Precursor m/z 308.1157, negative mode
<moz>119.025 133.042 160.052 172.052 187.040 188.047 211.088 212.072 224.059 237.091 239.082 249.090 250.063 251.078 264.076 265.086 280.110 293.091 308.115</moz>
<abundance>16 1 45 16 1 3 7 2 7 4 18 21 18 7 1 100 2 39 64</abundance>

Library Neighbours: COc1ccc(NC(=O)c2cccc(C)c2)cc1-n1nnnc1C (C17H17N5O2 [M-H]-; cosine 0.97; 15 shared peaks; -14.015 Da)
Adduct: [M-H]-
Candidate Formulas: C16H15N5O2 (+1.3 ppm), C13H21F2NO3S (+6.3 ppm), C8H20ClN9S (-6.8 ppm); 32 CHNOPSFCl formulas within 10 ppm
Formula: C16H15N5O2
Fragments: 293.091 C15H11N5O2-; 172.052 C9H6N3O-; 160.052 C8H6N3O-
Rdbe: 12
Smiles: COc1ccc(NC(=O)c2ccccc2)cc1-n1nnnc1C
Instrument: Bruker timsTOF Pro 2
Collision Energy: 20 eV
Ccs: 175.9
